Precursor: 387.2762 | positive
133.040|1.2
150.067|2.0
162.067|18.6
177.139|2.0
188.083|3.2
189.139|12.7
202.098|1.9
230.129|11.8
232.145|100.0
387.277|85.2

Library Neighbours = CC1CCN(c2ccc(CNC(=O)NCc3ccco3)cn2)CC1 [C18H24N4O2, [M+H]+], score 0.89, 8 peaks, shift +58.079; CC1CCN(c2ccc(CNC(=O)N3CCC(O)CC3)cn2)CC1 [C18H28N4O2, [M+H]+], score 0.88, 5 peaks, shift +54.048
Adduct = [M+H]+
Candidate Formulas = C19H35FN4O3 (-1.0 ppm), C22H34N4O2 (+1.9 ppm), C22H39FO2S (+8.9 ppm); 26 CHNOPSFCl formulas within 10 ppm
Formula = C22H34N4O2
Precursor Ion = C22H35N4O2+
Smiles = CC1CCN(c2ccc(CNC(=O)N3CCOCC4(CCCC4)C3)cn2)CC1
Instrument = Bruker timsTOF Pro 2
Collision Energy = 20/40/60 eV combined
Ccs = 202.0
